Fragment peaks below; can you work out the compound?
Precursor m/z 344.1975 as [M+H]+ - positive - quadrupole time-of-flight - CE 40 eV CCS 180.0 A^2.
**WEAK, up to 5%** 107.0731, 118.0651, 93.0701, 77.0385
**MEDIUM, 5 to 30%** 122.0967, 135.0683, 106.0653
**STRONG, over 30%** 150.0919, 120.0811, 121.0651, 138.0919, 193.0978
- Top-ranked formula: C19H25N3O3
- Structure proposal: COc1ccc(CN(C)C(=O)NCc2c(C)cc(C)nc2OC)cc1
